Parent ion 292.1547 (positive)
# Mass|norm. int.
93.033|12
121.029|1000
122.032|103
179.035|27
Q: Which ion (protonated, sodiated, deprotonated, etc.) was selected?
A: [M+H]+
Q: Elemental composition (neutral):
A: C16H21NO4
Q: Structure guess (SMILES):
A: CC1CCCCC1NC(=O)COC(=O)c1ccc(O)cc1
Q: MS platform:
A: Bruker timsTOF Pro 2
Q: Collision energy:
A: 20 eV
Q: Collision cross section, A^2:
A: 173.5
